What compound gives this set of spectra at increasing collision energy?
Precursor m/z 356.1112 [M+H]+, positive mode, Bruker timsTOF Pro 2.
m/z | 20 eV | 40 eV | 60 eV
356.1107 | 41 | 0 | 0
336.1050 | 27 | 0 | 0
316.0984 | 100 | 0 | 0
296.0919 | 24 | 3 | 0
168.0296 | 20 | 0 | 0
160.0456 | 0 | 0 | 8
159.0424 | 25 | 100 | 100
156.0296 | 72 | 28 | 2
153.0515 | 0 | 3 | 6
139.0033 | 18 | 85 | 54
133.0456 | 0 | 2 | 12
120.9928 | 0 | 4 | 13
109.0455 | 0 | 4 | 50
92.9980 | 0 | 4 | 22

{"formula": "C17H16F3NO4", "smiles": "c1(C(=O)O)coc(C(=O)NCC(C)(C)c2ccc(C(F)(F)F)cc2)c1"}
